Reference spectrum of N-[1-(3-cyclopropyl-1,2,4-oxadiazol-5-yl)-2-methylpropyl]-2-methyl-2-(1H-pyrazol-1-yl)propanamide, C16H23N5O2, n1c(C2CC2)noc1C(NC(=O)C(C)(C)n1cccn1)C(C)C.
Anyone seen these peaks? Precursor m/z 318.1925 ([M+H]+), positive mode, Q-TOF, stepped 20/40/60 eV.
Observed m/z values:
69.034 7 C4H5O+
69.045 24 C3H5N2+
95.086 11
109.077 85 C6H9N2+
112.113 41 C7H14N+
140.107 34 C8H14NO+
165.103 20 C9H13N2O+
208.145 29 C11H18N3O+
222.161 36 C12H20N3O+
232.145 3 C13H18N3O+
250.156 58 C13H20N3O2+
318.193 100 C16H24N5O2+
